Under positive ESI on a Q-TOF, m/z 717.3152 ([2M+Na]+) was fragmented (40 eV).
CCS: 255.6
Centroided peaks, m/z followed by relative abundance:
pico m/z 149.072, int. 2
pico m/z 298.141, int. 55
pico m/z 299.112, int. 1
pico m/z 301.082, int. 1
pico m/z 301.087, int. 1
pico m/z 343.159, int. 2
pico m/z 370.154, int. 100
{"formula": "C21H21N3O2", "precursor_ion": "C42H42N6NaO4+", "fragments": "370.154 C21H21N3NaO2+", "smiles": "Cc1ccccc1C(=O)N1CCC(C(=O)Nc2cccc(C#N)c2)CC1"}
